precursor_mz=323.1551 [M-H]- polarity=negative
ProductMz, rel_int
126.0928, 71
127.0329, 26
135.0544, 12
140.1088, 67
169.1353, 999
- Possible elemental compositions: C15H24N4O2S (+1.2 ppm), C13H29N2O3PS (-3.9 ppm), C11H20N10S (+9.5 ppm); 31 CHNOPSFCl formulas within 10 ppm
- Which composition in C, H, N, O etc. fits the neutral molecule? C15H24N4O2S
- SMILES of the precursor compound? Cc1ncsc1CNC(=O)NCCNC(=O)CC1CCCC1
- Which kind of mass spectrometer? Bruker timsTOF Pro 2
- Energy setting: 40 eV
- Collision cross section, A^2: 178.9
